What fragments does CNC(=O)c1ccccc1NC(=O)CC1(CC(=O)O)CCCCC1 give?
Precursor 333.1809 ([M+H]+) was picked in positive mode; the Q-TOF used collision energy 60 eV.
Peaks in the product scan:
ProductMz, int, ion
120.045, 1.00, C7H6NO+
92.050, 0.43, C6H6N+
95.086, 0.31, C7H11+
81.070, 0.22, C6H9+
123.081, 0.10, C8H11O+
79.055, 0.09, C6H7+
93.070, 0.05, C7H9+
91.055, 0.05, 
Ion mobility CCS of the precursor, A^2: 176.6
